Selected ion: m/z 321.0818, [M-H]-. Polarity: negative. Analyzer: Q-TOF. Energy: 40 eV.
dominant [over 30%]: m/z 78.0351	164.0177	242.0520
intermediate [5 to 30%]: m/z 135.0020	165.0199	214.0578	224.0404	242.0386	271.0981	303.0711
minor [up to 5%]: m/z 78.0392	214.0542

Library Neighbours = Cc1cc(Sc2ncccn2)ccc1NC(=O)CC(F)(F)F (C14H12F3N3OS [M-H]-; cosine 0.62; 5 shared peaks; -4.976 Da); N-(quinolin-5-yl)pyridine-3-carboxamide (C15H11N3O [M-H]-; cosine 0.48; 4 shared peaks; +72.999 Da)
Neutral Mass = 322.0888
Formula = C17H14N4OS
Fragments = 242.0520 C13H10N2OS-, 164.0177 C8H6NOS-, 78.0351 C5H4N-
Smiles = Cc1cc(Sc2ncccn2)ccc1NC(=O)c1ccncc1
